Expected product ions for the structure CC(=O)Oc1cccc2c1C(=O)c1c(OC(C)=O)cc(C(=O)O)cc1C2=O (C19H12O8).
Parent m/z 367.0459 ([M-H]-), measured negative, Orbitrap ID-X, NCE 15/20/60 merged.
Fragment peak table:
59.013 (0.25) 182.037 (0.05) 183.045 (0.13) 206.037 (0.06) 210.032 (0.13) 211.039 (0.04) 221.024 (0.05) 229.050 (0.04) 234.031 (0.11) 235.039 (0.03) 238.027 (0.07) 239.034 (0.09) 257.045 (0.06) 262.026 (0.07) 281.044 (1.00) 299.055 (0.10) 305.044 (0.05) 323.054 (0.22) 367.044 (0.18)
